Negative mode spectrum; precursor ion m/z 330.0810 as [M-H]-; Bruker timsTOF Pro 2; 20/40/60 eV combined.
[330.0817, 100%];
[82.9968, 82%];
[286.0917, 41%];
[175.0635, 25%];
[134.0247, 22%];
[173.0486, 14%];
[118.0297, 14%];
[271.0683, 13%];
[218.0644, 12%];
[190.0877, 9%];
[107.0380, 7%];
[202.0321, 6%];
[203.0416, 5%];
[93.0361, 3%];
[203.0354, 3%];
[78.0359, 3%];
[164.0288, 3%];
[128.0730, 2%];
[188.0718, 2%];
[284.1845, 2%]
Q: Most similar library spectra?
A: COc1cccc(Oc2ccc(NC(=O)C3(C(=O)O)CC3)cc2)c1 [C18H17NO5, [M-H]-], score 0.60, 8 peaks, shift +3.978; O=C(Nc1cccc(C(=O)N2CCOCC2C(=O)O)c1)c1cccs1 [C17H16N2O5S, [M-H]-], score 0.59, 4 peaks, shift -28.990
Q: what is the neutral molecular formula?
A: C17H17NO4S
Q: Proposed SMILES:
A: COc1ccc(N(Cc2cccs2)C(=O)C2CC2C(=O)O)cc1
Q: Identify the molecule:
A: 2-[(4-methoxyphenyl)[(thiophen-2-yl)methyl]carbamoyl]cyclopropane-1-carboxylic acid
